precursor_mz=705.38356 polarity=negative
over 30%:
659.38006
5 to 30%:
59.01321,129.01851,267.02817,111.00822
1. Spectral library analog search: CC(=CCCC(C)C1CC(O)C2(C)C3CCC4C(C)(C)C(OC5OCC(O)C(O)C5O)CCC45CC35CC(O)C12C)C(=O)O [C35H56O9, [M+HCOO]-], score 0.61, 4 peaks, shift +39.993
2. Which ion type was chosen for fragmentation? [M+HCOO]-
3. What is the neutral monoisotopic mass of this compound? 660.3873
4. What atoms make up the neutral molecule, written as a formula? C37H56O10
5. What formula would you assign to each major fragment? 659.38006 C37H55O10-, 129.01851 C5H5O4-, 111.00822 C5H3O3-, 59.01321 C2H3O2-
6. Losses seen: CH2O2 (formic acid from the adduct) to 659.38006
7. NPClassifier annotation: Terpenoids > Triterpenoids > Oleanane triterpenoids
8. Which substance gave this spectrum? gypsogenin-3-O-glucuronide
9. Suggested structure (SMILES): COC(=O)C1OC(OC2CCC3(C)C(CCC4(C)C3CC=C3C5CC(C)(C)CCC5(C(=O)O)CCC34C)C2(C)C=O)C(O)C(O)C1O
10. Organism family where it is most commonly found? Caryophyllaceae
11. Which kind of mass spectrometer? Orbitrap ID-X
12. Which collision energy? merged NCE 15/20/60
